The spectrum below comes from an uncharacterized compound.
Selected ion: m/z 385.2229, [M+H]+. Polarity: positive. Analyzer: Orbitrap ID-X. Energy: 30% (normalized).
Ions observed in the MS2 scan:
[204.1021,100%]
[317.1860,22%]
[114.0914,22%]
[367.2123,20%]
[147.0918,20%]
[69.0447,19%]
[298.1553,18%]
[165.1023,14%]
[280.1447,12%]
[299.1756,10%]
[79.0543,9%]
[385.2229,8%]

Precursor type [M+H]+; M(neutral) = 385.2229 - 1.0073 = 384.2156 Da.
Candidates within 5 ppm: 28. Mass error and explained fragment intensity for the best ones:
C16H29ClN8O +0.9 ppm, 100%
C15H29N8O2P +1.3 ppm, 100%
C21H28N4O3 -1.3 ppm, 100%
C14H25FN10O2 +2.7 ppm, 100%
Tie-break: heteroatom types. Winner C21H28N4O3 (-1.3 ppm, RDBE 10); runner-up C16H29ClN8O needs more element kinds.
With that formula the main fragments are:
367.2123 C21H27N4O2+, loss of water (H2O)
317.1860 C18H25N2O3+, loss of C3H4N2
204.1021 C12H14NO2+, loss of C9H15N3O
147.0918 C9H11N2+, loss of C12H18N2O3
114.0914 C6H12NO+, loss of C15H17N3O2
Proposed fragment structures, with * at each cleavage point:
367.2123 *C1CC(Cn2cccn2)CC1NCc1ccc(C(=O)N2CCOCC2)cc1
317.1860 *CC1CC(O)C(NCc2ccc(C(=O)N3CCOCC3)cc2)C1
204.1021 *Cc1ccc(C(=O)N2CCOCC2)cc1
147.0918 *C1CC(Cn2cccn2)CC1*
Taken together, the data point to O=C(c1ccc(CNC2CC(Cn3cccn3)CC2O)cc1)N1CCOCC1 (C21H28N4O3).
